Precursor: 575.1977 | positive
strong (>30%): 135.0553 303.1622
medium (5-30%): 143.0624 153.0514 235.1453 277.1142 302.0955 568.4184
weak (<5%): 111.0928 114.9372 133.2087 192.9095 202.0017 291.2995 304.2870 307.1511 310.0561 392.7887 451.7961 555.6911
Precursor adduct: [2M+Na]+
Formula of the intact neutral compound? C13H16N4OS
What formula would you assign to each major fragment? 135.0553 C7H7N2O+
SMILES: Cc1cnc(C(C)NC(=O)Nc2cnccc2C)s1
Compound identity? 3-[1-(5-methyl-1,3-thiazol-2-yl)ethyl]-1-(4-methylpyridin-3-yl)urea
Which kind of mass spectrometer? Bruker timsTOF Pro 2
CE: 20/40/60 eV combined
Collision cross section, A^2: 286.0
